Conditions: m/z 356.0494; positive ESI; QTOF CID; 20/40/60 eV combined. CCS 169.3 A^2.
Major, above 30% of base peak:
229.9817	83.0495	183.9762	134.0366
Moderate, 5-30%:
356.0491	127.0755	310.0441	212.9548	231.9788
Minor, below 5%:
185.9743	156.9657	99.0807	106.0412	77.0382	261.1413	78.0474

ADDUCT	[M+H]+
NEUTRAL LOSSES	CH2O2 (formic acid (or H2O + CO)) to 310.0441
FORMULA	C15H18BrNO4
SMILES	c1ccc(Br)c(C(NC(=O)C2CC(C)OC2C)C(=O)O)c1
NAME	2-(2-bromophenyl)-2-[(2,5-dimethyloxolan-3-yl)formamido]acetic acid
